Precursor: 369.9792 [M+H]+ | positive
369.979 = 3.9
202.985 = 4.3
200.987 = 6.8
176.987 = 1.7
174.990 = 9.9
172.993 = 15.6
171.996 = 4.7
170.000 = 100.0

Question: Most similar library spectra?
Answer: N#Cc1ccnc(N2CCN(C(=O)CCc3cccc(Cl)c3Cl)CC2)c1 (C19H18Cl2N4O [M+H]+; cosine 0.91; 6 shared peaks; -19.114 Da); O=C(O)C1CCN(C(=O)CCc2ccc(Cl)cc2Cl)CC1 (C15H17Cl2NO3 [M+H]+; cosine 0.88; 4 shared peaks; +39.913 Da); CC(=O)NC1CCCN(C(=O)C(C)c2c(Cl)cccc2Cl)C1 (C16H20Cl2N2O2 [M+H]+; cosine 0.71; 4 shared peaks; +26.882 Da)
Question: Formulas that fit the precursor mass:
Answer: C12H8Cl2F3N3OS (+0.5 ppm), C14H9FNO4PS2 (+6.7 ppm), C12H7ClF3NO5S (+9.1 ppm); 127 CHNOPSFCl formulas within 10 ppm
Question: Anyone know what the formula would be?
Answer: C12H8Cl2F3N3OS
Question: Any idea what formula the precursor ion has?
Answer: C12H9Cl2F3N3OS+
Question: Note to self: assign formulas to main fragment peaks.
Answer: 200.987 C9H7Cl2O+, 170.000 C3H3F3N3S+
Question: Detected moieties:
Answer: amide; benzene ring; trifluoromethyl; aryl chloride
Question: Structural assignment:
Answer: O=C(CCc1cccc(Cl)c1Cl)Nc1nnc(C(F)(F)F)s1
Question: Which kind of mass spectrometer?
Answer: Bruker timsTOF Pro 2
Question: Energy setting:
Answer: 20 eV
Question: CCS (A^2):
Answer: 165.2
